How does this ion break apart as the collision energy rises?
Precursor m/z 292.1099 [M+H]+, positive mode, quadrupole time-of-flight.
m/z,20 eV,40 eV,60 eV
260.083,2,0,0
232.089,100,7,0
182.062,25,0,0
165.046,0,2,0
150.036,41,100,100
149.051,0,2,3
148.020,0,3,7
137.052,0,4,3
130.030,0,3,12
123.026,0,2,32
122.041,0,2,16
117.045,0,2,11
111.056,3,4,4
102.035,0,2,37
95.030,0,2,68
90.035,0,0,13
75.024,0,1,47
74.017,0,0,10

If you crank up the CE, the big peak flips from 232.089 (C12H11FN3O+) to 150.036 (C8H5FNO+).
Q: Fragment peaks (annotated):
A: 232.089 C12H11FN3O+; 182.062 C9H9FNO2+; 150.036 C8H5FNO+; 123.026 C7H4FO+; 122.041 C7H5FN+; 95.030 C6H4F+
Q: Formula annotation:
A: C14H14FN3O3
Q: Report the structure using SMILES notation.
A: o1c(CNc2cccc(F)c2C(=O)OC)nnc1C1CC1
